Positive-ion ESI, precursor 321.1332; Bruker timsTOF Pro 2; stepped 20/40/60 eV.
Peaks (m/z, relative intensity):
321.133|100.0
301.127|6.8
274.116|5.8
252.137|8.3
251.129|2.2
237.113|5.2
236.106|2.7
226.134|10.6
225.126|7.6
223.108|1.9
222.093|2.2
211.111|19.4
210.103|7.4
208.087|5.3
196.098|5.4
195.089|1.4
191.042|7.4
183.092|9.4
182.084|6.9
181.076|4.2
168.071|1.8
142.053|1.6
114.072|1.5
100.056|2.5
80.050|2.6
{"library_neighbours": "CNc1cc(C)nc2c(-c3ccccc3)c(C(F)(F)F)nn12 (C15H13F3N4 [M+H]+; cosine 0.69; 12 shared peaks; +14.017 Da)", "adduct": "[M+H]+", "candidate_formulas": "C16H15F3N4 (+3.3 ppm), C18H21FO2S (+4.0 ppm), C10H18ClFN8O (-5.3 ppm), C14H25Cl2F3 (-8.2 ppm); 51 CHNOPSFCl formulas within 10 ppm", "formula": "C16H15F3N4", "fragments": "301.127 C16H15F2N4+; 252.137 C15H16N4+; 237.113 C14H13N4+; 210.103 C13H12N3+; 208.087 C13H10N3+", "rdbe": "10", "smiles": "Cc1cc(N(C)C)n2nc(C(F)(F)F)c(-c3ccccc3)c2n1"}
